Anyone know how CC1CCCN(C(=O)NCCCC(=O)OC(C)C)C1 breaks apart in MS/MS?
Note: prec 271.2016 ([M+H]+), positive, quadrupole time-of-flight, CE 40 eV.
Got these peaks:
strong (>30%): 126.0918 [C7H12NO+] 83.0861 [C6H11+] 98.0968 [C6H12N+] 100.1126 [C6H14N+] 84.0820 [C5H10N+]
medium (5-30%): 86.0605 [C4H8NO+] 112.0396 [C5H6NO2+] 81.0703 [C6H9+]
